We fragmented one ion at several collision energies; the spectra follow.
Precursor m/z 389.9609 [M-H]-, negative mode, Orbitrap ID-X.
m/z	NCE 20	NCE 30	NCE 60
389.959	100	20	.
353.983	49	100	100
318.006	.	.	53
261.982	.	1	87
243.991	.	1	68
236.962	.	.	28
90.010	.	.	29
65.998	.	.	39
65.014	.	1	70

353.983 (C17H6Cl2N3O2-) becomes the base peak at high energy, while 389.959 (C17H7Cl3N3O2-) holds that role at low energy.
Major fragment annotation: 353.983 C17H6Cl2N3O2-; 318.006 C17H5ClN3O2-; 243.991 C11H3ClN3O2-; 65.998 C3NO-
From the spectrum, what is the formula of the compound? C17H8Cl3N3O2
Deduced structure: N#CC(=C(O)c1ccc(Cl)cc1Cl)c1nc2cc(Cl)ccc2c(=O)[nH]1
Which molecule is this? Ciliobrevin D
